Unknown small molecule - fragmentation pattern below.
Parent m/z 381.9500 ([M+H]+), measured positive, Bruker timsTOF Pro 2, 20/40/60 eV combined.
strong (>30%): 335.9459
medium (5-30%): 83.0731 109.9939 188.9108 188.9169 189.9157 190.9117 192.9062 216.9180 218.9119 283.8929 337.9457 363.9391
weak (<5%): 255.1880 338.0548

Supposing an [M+H]+ ion, M works out to 381.9500 - 1.0073 = 380.9427 Da.
Allowing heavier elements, C12H13BrClNO4S fits at -2.6 ppm (RDBE 6).
Observed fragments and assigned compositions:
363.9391 C12H12BrClNO3S+, loss of water (H2O)
335.9459 C11H12BrClNO2S+, loss of formic acid (or H2O + CO) (CH2O2)
283.8929 C10H4BrClNS+, loss of C2H10O4
218.9119 C6H4BrO2S+, loss of C6H10ClNO2
188.9108 C6H3BrCl+, loss of C6H11NO4S
83.0731 C5H9N+, loss of C7H5BrClO4S
Thus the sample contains 1-(3-bromo-2-chlorobenzenesulfonyl)piperidine-3-carboxylic acid (C12H13BrClNO4S), drawn as c1(S(=O)(=O)N2CCCC(C(=O)O)C2)cccc(Br)c1Cl.
